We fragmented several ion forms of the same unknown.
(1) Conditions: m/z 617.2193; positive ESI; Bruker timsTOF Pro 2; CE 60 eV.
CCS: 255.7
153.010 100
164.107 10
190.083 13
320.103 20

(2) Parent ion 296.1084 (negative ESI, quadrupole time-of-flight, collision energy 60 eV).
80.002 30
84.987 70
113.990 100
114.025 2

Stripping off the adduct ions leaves 297.1150 from 617.2193 as [2M+Na]+; 297.1157 from 296.1084 as [M-H]-.
{"formula": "C13H19N3O3S", "fragments": "from the [M-H]- precursor, 113.990 C3H2N2OS-; 84.987 C2HN2S-", "smiles": "COc1cnc(NC(=O)NC2(C3CCCCO3)CC2)s1", "name": "1-(5-methoxy-1,3-thiazol-2-yl)-3-[1-(oxan-2-yl)cyclopropyl]urea"}
